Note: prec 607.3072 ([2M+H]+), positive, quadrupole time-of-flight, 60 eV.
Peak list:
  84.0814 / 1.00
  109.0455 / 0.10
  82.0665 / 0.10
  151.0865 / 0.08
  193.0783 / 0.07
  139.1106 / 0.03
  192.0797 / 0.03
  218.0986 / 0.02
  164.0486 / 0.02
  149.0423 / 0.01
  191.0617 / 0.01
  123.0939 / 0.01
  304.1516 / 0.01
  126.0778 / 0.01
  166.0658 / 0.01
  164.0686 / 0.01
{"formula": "C15H18FN5O", "fragments": "84.0814 C5H10N+, 82.0665 C5H8N+", "diagnostic_ions": "84.0814 = tetrahydropyridinium (piperidine type)", "smiles": "O=C(NCc1ccccc1F)c1cn(C2CCNCC2)nn1", "name": "N-[(2-fluorophenyl)methyl]-1-(piperidin-4-yl)-1H-1,2,3-triazole-4-carboxamide"}
